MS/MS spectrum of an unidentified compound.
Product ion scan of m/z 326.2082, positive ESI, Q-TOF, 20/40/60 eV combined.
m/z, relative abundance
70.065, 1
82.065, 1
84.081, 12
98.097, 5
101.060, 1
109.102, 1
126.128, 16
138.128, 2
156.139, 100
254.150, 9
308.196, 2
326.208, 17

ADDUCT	[M+H]+
NEUTRAL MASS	325.2002
PRECURSOR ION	C16H28N3O4+
FRAGMENTS	254.150 C12H20N3O3+, 156.139 C9H18NO+, 126.128 C8H16N+, 98.097 C6H12N+, 84.081 C5H10N+
FORMULA	C16H27N3O4
SMILES	COC1(c2nnc(CN3CC(C)(C)OC(C)(C)C3)o2)CCOC1
NAME	4-{[5-(3-methoxyoxolan-3-yl)-1,3,4-oxadiazol-2-yl]methyl}-2,2,6,6-tetramethylmorpholine
